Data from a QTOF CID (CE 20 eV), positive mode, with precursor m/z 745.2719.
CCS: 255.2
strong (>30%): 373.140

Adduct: [2M+H]+
Neutral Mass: 372.1321
Formula: C19H20N2O6
Precursor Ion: C38H41N4O12+
Fragments: 373.140 C19H21N2O6+
